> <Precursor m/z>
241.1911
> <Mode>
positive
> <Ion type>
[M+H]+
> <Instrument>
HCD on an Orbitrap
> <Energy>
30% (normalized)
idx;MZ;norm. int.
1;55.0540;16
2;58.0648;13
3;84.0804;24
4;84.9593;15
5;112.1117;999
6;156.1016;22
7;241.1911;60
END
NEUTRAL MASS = 240.1838
FORMULA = C13H24N2O2
DIAGNOSTIC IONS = 84.0804 = tetrahydropyridinium (piperidine type)
SMILES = CCN1CCC(N2CCC(C(=O)O)CC2)CC1
